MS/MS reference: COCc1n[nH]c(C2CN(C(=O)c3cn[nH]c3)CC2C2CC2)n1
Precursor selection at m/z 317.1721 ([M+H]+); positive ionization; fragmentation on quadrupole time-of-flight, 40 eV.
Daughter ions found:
TALL (30-100%): [95.024 [C4H3N2O+] / 162.103 [C9H12N3+] / 163.124]
MEDIUM (5-30%): [110.097 [C7H12N+] / 133.077 [C8H9N2+] / 134.081 / 191.130 [C10H15N4+] / 223.157 [C11H19N4O+]]
